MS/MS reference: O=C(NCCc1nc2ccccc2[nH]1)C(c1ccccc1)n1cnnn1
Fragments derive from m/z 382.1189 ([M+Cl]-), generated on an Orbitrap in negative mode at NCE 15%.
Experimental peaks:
over 30%: m/z 346.1400, 174.0659, 291.1233
5 to 30%: m/z 143.0603, 186.0658, 318.1340
